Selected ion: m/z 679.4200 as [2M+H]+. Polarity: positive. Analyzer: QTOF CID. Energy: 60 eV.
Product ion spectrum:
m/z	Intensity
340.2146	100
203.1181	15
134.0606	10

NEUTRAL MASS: 339.2059
FORMULA: C19H25N5O
SMILES: C1CN(Cc2ccc(C(N)=O)cc2)C(C)c2nnc(C3CCCC3)n21
